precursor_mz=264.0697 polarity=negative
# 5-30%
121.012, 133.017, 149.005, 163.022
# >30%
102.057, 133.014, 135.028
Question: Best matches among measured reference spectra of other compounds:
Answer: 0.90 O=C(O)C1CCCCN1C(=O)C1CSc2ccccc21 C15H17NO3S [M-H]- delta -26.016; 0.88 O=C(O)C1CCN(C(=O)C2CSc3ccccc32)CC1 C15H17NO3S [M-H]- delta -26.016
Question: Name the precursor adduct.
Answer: [M-H]-
Question: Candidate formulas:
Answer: C13H15NO3S (-1.1 ppm), C8H15F4NO2S (+3.8 ppm), C10H14ClF2N3O (-8.9 ppm), C9H11N7OS (+9.0 ppm); 20 CHNOPSFCl formulas within 10 ppm
Question: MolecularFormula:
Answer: C13H15NO3S
Question: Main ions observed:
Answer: 163.022 C9H7OS-; 135.028 C8H7S-; 133.014 C8H5S-; 121.012 C7H5S-; 102.057 C4H8NO2-
Question: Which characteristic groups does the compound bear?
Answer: carboxylic acid; amide; thioether; benzene ring
Question: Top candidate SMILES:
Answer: CCN(CC(=O)O)C(=O)C1CSc2ccccc21
Question: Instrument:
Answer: Bruker timsTOF Pro 2
Question: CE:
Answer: 60 eV
Question: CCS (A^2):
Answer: 161.9
